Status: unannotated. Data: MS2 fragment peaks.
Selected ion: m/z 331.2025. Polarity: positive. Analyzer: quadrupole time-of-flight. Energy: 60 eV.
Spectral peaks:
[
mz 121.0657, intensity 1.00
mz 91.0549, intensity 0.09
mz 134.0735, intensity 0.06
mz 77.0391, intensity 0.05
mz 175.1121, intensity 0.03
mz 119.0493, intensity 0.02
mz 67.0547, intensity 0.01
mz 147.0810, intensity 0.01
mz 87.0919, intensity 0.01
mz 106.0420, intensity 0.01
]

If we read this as [M+H]+, the neutral should be 331.2025 - 1.0073 = 330.1952 Da.
25 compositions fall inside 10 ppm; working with C19H26N2O3 (+2.7 ppm; RDBE 8).
Main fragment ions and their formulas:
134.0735 C9H10O+, loss of C10H17N2O2
121.0657 C8H9O+, loss of C11H18N2O2
91.0549 C7H7+, loss of C12H20N2O3
77.0391 C6H5+, loss of C13H22N2O3; phenyl
Cleavage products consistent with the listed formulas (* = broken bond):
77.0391 *c1ccc(*)cc1
Pretty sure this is COc1ccc(C2(C(=O)N3CCN(C(C)=O)CC3)CCCC2)cc1 - formula checks out as C19H26N2O3.
